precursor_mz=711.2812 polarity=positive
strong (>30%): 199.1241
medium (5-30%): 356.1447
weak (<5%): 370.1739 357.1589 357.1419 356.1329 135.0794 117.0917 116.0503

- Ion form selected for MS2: [2M+H]+
- Give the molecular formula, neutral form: C19H21N3O2S
- What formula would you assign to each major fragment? 199.1241 C13H15N2+, 116.0503 C8H6N+
- Resolved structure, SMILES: N#Cc1cccc(CN2CCC(NS(=O)(=O)c3ccccc3)CC2)c1
- Name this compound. N-{1-[(3-cyanophenyl)methyl]piperidin-4-yl}benzenesulfonamide
- MS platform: Bruker timsTOF Pro 2
- CE: 60 eV
- Collision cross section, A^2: 256.0
